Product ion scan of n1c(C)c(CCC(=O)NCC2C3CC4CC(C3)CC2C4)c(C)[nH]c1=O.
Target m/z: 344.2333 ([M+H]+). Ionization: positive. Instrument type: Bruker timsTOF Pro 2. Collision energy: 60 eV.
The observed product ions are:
m/z, Height (%), ion
137.072, 100, C7H9N2O+
179.082, 22, C9H11N2O2+
149.133, 10, C11H17+
94.066, 9, 
96.045, 8, C5H6NO+
93.070, 6, C7H9+
95.061, 6, C5H7N2+
109.077, 5, C6H9N2+
79.055, 5, C6H7+
151.087, 5, C8H11N2O+
107.086, 5, C8H11+
81.070, 4, C6H9+
136.076, 4, C8H10NO+
77.039, 3, 
108.082, 3, 
